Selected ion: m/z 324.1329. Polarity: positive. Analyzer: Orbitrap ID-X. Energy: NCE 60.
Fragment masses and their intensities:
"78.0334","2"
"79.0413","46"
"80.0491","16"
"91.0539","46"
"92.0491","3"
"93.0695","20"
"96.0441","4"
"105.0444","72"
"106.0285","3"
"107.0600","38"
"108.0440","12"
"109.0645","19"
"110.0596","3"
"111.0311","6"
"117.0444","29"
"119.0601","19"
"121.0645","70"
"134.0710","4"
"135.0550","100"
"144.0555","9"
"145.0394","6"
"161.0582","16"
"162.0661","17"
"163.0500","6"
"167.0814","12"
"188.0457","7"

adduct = [M+H]+
candidate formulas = C13H17F4N3O2 (-0.2 ppm), C12H18N7O2P (-1.0 ppm), C12H22ClN3O5 (+2.6 ppm), C11H22N3O6P (+3.1 ppm), C18H17N3O3 (-4.2 ppm); 21 CHNOPSFCl formulas within 5 ppm
formula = C18H17N3O3
fragments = 162.0661 C8H8N3O+, 121.0645 C8H9O+, 119.0601 C7H7N2+, 117.0444 C7H5N2+, 109.0645 C7H9O+, 93.0695 C7H9+, 91.0539 C7H7+, 79.0413 C5H5N+
diagnostic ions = 91.0539 = benzyl/tropylium
groups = amide, methoxy, benzene ring, pyridine
smiles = COc1ccccc1CCC(=O)Nc1cc(-c2cccnc2)no1
name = 3-(2-METHOXYPHENYL)-N-[3-(PYRIDIN-3-YL)-1,2-OXAZOL-5-YL]PROPANAMIDE
